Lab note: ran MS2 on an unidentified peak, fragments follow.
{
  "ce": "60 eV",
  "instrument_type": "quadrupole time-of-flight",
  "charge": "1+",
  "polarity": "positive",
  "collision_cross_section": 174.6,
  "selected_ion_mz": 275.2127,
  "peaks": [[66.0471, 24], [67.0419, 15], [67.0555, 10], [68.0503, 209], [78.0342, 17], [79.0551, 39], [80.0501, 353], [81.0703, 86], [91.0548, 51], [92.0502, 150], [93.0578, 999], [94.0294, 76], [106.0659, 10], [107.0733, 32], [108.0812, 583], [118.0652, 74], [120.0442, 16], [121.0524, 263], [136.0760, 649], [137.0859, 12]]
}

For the [M+H-H2O]+ case the neutral comes to 275.2127 + 17.0033 = 292.2160 Da.
10 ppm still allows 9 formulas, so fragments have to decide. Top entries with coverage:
C14H29FN2O3 -0.8 ppm, 5%
C15H33O3P -2.5 ppm, 3%
C17H28N2O2 +3.1 ppm, 93%
C10H25FN8O +8.4 ppm, 57%
C14H32N2O2S -8.4 ppm, 3%
Given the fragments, C17H28N2O2 is the most plausible formula (+3.1 ppm; RDBE 5).
Working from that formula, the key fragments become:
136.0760 C8H10NO+, loss of C9H17N
121.0524 C7H7NO+, loss of C10H20N
108.0812 C7H10N+, loss of C10H17NO
94.0294 C5H4NO+, loss of C12H23N
93.0578 C6H7N+, loss of C11H20NO
92.0502 C6H6N+, loss of C11H21NO
81.0703 C6H9+, loss of C11H18N2O
80.0501 C5H6N+, loss of C12H21NO
68.0503 C4H6N+, loss of C13H21NO
Observed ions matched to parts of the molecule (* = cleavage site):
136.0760 *C(=O)c1cc[nH]c1C(C)C
108.0812 *c1cc[nH]c1C(C)C
94.0294 *C(=O)c1cc[nH]c1*
The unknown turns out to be N-[2-(1-hydroxycyclopentyl)-2-methylpropyl]-2-(propan-2-yl)-1H-pyrrole-3-carboxamide; its formula is C17H28N2O2 and its SMILES is CC(C)c1[nH]ccc1C(=O)NCC(C)(C)C1(O)CCCC1.
